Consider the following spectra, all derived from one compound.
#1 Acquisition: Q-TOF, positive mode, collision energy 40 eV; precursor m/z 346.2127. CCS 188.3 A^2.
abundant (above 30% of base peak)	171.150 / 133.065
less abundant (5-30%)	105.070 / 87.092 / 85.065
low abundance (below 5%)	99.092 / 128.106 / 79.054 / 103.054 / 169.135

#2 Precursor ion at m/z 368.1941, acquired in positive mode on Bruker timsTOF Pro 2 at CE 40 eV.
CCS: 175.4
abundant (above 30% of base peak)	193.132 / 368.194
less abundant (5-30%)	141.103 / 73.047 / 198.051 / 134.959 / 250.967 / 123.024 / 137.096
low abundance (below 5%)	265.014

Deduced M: 345.2054 from 346.2127 as [M+H]+; 345.2049 from 368.1941 as [M+Na]+.
Q: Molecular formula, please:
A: C19H27N3O3
Q: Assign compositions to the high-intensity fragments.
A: from the [M+H]+ precursor, 171.150 C9H19N2O+; 133.065 C9H9O+; 105.070 C8H9+; 87.092 C4H11N2+; 85.065 C5H9O+
Q: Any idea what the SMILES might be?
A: O=C(NC1CCOc2ccccc21)N1CCN(CC2CCCO2)CC1
Q: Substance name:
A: N-(3,4-dihydro-2H-1-benzopyran-4-yl)-4-[(oxolan-2-yl)methyl]piperazine-1-carboxamide
